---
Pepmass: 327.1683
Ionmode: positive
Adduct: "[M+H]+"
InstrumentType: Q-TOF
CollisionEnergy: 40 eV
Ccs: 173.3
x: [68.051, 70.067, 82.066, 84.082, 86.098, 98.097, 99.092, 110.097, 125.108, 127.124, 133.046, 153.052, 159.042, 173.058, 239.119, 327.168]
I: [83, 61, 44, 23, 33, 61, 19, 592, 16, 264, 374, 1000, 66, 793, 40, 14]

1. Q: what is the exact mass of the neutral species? 326.1606
2. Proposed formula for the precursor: C17H22F3N2O+
3. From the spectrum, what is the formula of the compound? C17H21F3N2O
4. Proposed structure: O=C(CCc1ccccc1C(F)(F)F)N(C1CC1)C1CCNC1
5. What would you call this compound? N-cyclopropyl-N-(pyrrolidin-3-yl)-3-[2-(trifluoromethyl)phenyl]propanamide
